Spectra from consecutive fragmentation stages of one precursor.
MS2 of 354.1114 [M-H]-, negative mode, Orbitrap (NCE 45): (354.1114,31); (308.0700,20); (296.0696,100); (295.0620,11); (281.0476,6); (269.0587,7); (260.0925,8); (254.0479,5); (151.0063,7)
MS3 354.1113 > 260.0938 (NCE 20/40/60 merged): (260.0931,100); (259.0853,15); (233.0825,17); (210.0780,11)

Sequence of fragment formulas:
C18H17ClN5O- -(C3H7ClO)-> C15H10N5-
formula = C18H18ClN5O
class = Aniline and substituted anilines
smiles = OCCCNc1cc(-c2ccnc(Nc3cccc(Cl)c3)n2)ccn1
